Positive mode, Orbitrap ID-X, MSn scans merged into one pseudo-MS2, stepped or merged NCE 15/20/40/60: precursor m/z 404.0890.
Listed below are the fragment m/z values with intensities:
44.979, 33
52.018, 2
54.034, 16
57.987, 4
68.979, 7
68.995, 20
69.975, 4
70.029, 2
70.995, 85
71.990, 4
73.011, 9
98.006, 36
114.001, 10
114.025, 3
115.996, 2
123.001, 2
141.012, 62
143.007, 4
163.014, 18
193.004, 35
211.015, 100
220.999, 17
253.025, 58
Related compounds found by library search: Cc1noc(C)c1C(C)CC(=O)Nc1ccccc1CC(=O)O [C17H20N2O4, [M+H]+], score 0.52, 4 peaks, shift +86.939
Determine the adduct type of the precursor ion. [M+H]+
Formula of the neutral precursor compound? C16H16F3N3O4S
What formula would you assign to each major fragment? 253.025 C8H8F3N2O2S+, 211.015 C6H6F3N2OS+, 98.006 C4H4NS+
Give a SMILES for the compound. COC(=O)C(NC(=O)COc1ccccc1)(Nc1nc(C)cs1)C(F)(F)F
